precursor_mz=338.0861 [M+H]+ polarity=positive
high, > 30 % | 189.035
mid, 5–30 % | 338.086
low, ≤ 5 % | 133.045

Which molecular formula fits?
C16H16FNO4S
What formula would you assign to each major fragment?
189.035 C11H6FO2+
Resolved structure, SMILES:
CC1CN(C(=O)c2ccc(-c3ccccc3F)o2)CCS1(=O)=O
Assigned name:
4-[5-(2-fluorophenyl)furan-2-carbonyl]-2-methyl-1lambda6-thiomorpholine-1,1-dione
MS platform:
Bruker timsTOF Pro 2
Collision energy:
20 eV
Collision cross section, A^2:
177.1
